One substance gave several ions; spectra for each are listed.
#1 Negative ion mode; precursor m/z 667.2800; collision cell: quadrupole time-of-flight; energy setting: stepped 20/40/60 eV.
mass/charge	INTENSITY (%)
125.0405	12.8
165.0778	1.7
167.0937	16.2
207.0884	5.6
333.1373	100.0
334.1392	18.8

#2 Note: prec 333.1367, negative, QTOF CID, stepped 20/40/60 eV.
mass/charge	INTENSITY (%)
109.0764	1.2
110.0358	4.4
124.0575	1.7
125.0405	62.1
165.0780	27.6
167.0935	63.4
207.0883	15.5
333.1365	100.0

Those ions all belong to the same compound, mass 334.1436 from 667.2800 as [2M-H]-; 334.1440 from 333.1367 as [M-H]-.
1. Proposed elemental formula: C16H19FN4O3
2. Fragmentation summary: from the [M-H]- precursor, 207.0883 C9H11N4O2-; 167.0935 C7H11N4O-; 165.0780 C7H9N4O-; 125.0405 C7H6FO-; 110.0358 C4H4N3O-
3. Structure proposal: Cc1ccc(F)c(OCC(=O)N2CCC(c3nc(=O)[nH][nH]3)CC2)c1
